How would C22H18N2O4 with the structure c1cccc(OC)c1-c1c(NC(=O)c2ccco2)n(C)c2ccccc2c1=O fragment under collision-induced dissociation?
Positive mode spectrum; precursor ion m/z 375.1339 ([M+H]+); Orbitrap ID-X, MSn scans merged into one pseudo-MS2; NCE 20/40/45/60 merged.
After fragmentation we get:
65.039 3 C5H5+
91.054 7 C7H7+
95.013 50 C5H3O2+
95.049 5 C6H7O+
106.065 3
134.060 15
146.060 12
152.062 4
194.096 5
207.068 5
222.091 8 C15H12NO+
235.063 12
249.078 3 C16H11NO2+
249.102 8 C16H13N2O+
250.086 55 C16H12NO2+
266.081 6
267.089 4
281.128 4 C17H17N2O2+
282.113 100
375.133 58 C22H19N2O4+
